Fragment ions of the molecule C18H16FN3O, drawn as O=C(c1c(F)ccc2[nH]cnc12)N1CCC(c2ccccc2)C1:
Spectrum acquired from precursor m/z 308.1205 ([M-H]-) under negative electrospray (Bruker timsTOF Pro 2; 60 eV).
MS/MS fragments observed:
    88.018 <8%>
    108.024 <3%>
    114.021 <4%>
    115.030 <43%>
    133.021 <12%>
    134.028 <39%>
    135.037 <100%>
    142.041 <3%>
